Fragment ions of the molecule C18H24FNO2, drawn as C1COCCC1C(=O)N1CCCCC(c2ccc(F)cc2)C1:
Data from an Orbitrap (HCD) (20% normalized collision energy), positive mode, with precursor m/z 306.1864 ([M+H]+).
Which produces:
>30%: 306.1865. 5-30%: 194.1339. <5%: 85.0646.
